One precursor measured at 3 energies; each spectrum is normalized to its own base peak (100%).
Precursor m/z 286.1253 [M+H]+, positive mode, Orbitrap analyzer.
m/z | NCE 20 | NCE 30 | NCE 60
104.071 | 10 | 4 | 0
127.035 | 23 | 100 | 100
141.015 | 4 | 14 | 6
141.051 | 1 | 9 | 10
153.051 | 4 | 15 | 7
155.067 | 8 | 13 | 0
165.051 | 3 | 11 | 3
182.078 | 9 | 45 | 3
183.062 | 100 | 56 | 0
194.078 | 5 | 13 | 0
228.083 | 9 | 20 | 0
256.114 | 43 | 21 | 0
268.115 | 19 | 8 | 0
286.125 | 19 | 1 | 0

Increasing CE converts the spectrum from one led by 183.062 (C10H9F2O+) to one led by 127.035 (C7H5F2+).
Q: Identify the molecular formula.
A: C14H17F2NO3
Q: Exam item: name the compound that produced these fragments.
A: rac-ethyl 2-{[(2R,3S)-2-(3,4-difluorophenyl)oxolan-3-yl]amino}acetate
Q: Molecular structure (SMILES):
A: C(C)OC(=O)CNC1CCOC1c1ccc(F)c(F)c1
